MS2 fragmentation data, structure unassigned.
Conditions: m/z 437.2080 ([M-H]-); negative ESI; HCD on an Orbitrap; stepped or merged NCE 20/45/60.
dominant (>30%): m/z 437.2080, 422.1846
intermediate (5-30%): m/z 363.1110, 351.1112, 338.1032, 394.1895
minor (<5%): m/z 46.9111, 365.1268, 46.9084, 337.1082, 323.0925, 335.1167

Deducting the [M-H]- adduct from the precursor gives 437.2080 + 1.0073 = 438.2153 Da.
5 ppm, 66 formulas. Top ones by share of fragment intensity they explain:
C18H30N8O3S -2.0 ppm, 97%
C19H36Cl2N4O3 -2.7 ppm, 97%
C26H26N6O -3.5 ppm, 97%
Tied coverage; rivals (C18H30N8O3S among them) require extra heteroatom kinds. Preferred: C26H26N6O, -3.5 ppm, RDBE 17.
Can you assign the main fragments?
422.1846 C25H22N6O-, loss of a methyl radical (CH3)
363.1110 C22H13N5O-, loss of C4H12N
351.1112 C21H13N5O-, loss of C5H12N
338.1032 C20H12N5O-, loss of C6H13N
It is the C26H26N6O compound drawn as COc1ccc(-c2nc3ccc(-c4nc5ccc(N6CCN(C)CC6)cc5[nH]4)cc3[nH]2)cc1.
